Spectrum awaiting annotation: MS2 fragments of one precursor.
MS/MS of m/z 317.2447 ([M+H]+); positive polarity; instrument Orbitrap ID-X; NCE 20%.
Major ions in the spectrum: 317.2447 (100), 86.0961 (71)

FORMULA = C17H28N6
NAME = {[7-(AZEPAN-1-YL)-5-METHYL-[1,2,4]TRIAZOLO[1,5-A]PYRIMIDIN-2-YL]METHYL}(METHYL)PROPYLAMINE
SMILES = CCCN(C)Cc1nc2nc(C)cc(N3CCCCCC3)n2n1
